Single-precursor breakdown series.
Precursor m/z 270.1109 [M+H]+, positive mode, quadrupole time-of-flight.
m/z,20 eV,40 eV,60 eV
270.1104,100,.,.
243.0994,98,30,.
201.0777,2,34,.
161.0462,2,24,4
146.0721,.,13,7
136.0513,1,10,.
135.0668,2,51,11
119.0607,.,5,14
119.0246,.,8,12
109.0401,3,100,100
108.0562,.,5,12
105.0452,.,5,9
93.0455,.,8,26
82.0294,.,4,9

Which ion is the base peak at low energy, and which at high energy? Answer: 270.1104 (C12H12N7O+) and 109.0401 (C5H5N2O+), respectively.
{"fragments": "201.0777 C10H9N4O+; 119.0246 C6H3N2O+; 109.0401 C5H5N2O+; 108.0562 C5H6N3+; 93.0455 C5H5N2+", "formula": "C12H11N7O", "smiles": "c1ncnn1-c1ccc(NC(=O)c2cnn(C)c2)cn1", "name": "1-methyl-N-[6-(1H-1,2,4-triazol-1-yl)pyridin-3-yl]-1H-pyrazole-4-carboxamide"}
